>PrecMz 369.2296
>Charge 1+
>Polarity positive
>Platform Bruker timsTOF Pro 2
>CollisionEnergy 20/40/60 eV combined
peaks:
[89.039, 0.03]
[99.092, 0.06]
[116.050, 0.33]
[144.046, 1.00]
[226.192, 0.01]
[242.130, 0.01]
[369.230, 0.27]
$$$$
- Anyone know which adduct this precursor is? [M+H]+
- Which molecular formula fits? C21H28N4O2
- Which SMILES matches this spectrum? O=C(CN1CCN(C(=O)c2ccc3cc[nH]c3c2)CC1)NC1CCCCC1
- What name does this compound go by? N-cyclohexyl-2-[4-(1H-indole-6-carbonyl)piperazin-1-yl]acetamide
